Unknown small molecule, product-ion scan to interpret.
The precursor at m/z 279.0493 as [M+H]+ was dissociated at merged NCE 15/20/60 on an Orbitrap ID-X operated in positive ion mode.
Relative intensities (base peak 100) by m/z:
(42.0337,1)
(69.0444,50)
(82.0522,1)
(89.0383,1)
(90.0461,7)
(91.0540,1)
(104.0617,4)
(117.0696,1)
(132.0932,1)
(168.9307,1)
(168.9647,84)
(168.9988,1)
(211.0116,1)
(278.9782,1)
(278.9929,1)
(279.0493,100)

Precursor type [M+H]+; M(neutral) = 279.0493 - 1.0073 = 278.0420 Da.
The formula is C13H15BrN2 (+0.6 ppm, RDBE 7).
Interpreting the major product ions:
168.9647 C7H6Br+, loss of C6H10N2
104.0617 C8H8+, loss of C5H8BrN2
90.0461 C7H6+, loss of C6H10BrN2
69.0444 C3H5N2+, loss of C10H11Br
Bond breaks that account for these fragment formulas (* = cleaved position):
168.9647 *Cc1ccc(Br)cc1
104.0617 *CCc1ccc(*)cc1
90.0461 *Cc1ccc(*)cc1
69.0444 *n1ccnc1
Our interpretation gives Heme Oxygenase-1-IN-1 (C13H15BrN2): Brc1ccc(CCCCn2ccnc2)cc1
